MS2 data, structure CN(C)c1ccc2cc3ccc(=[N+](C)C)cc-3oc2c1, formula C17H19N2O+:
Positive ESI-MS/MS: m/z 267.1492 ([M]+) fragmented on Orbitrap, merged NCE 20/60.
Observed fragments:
strong (>30%): 267.150 [C17H19N2O+] 251.118 [C16H15N2O+]
medium (5-30%): 223.100 [C15H13NO+]
weak (<5%): 252.126 [C16H16N2O+] 224.107 [C15H14NO+]
